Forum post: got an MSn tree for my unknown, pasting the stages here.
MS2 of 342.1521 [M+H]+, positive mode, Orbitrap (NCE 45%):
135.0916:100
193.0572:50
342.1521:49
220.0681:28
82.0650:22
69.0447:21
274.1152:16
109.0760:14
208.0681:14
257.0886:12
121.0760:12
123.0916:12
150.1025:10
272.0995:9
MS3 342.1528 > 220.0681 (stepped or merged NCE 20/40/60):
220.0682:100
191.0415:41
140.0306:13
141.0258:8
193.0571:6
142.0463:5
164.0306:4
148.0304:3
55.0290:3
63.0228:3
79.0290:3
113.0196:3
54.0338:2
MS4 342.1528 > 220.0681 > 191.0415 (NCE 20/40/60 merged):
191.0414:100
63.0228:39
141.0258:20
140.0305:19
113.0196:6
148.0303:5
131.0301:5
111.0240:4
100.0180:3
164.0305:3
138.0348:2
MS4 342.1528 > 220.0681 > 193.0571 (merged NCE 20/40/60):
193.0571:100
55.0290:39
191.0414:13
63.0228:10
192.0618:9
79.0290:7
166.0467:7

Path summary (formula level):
C18H18F2N5+ -(C7H10N2)-> C11H8F2N3+ -(CH3N)-> C10H5F2N2+
C18H18F2N5+ -(C7H10N2)-> C11H8F2N3+ -(CHN)-> C10H7F2N2+
formula	C18H17F2N5
smiles	Fc1cccc(F)c1-c1ccc(N2CCC(c3ncc[nH]3)CC2)nn1
